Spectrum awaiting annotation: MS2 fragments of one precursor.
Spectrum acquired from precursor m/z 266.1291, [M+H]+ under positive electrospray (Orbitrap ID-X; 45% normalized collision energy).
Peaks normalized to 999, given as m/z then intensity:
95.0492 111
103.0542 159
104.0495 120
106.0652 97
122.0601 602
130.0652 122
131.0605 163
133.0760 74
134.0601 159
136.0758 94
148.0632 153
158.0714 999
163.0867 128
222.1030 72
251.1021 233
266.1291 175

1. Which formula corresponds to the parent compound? C16H15N3O
2. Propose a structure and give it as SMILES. COc1ccc(Nc2ccn(-c3ccccc3)n2)cc1
